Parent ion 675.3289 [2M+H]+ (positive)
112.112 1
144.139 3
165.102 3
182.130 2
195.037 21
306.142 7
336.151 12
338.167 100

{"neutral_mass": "337.1602", "formula": "C17H21F2N3O2", "fragments": "338.167 C17H22F2N3O2+, 336.151 C17H20F2N3O2+, 306.142 C16H18F2N3O+", "smiles": "C1CC(OC)C(C)(C)CN1C(=O)c1ccc2[nH]c(C(F)F)nc2c1", "name": "2-(difluoromethyl)-5-(4-methoxy-3,3-dimethylpiperidine-1-carbonyl)-1H-1,3-benzodiazole", "instrument": "Bruker timsTOF Pro 2", "collision_energy": "40 eV", "ccs": "259.7"}
